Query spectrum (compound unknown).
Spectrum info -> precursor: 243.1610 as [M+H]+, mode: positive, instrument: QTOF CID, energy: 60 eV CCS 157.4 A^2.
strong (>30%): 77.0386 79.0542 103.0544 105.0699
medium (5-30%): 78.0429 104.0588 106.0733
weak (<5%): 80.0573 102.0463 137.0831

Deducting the [M+H]+ adduct from the precursor gives 243.1610 - 1.0073 = 242.1537 Da.
Filtering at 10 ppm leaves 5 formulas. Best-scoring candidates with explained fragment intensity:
C11H19FN4O -2.3 ppm, 78%
C14H18N4 +2.4 ppm, 92%
C13H23ClN2 -5.2 ppm, 19%
C13H22O4 +7.9 ppm, 18%
Fragments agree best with C14H18N4, which has 8 rings plus double bonds and a +2.4 ppm error.
Given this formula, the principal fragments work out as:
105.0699 C8H9+, loss of C6H10N4
103.0544 C8H7+, loss of C6H12N4
79.0542 C6H7+, loss of C8H12N4
77.0386 C6H5+, loss of C8H14N4; phenyl
Final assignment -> N-[(3-methylphenyl)methyl]-5H,6H,7H,8H-[1,2,4]triazolo[4,3-a]pyridin-3-amine, C14H18N4, Cc1cccc(CNc2nnc3n2CCCC3)c1
